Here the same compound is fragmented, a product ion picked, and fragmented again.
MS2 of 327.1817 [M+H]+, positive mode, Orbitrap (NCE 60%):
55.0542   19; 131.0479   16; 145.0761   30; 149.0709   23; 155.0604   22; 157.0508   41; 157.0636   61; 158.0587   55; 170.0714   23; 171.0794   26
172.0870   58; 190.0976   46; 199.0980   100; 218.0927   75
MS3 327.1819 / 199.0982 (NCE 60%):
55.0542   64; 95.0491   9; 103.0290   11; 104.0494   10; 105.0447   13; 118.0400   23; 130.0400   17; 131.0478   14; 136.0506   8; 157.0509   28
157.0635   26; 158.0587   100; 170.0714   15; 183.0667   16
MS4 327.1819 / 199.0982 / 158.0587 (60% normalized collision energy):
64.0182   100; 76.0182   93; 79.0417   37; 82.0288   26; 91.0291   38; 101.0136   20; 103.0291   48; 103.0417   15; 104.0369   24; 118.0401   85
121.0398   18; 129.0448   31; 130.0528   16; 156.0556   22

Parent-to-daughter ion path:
C18H23N4O2+, minus C7H12O2 gives C11H11N4+, minus C3H5 gives C8H6N4+
Chemical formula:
C18H22N4O2
Which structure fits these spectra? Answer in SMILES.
O=C(c1ccnc2nc(CC3CC3)[nH]c12)N1CCOCC12CCC2
